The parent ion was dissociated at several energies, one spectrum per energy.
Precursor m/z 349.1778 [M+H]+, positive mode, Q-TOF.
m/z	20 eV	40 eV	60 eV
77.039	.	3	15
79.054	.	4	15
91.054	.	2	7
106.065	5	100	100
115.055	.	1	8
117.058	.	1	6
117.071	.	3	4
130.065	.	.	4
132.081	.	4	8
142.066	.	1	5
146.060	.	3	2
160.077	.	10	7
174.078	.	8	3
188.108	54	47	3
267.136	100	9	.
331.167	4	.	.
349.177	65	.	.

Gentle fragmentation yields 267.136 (C14H15N6+) as the main ion, while stronger fragmentation makes 106.065 (C7H8N+) the main ion.
Q: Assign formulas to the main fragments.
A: 267.136 C14H15N6+, 188.108 C12H14NO+, 106.065 C7H8N+, 79.054 C6H7+, 77.039 C6H5+
Q: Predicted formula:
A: C19H20N6O
Q: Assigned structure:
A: O=C(Nc1cccc(CNc2cncc(-n3cccn3)n2)c1)C1CCC1
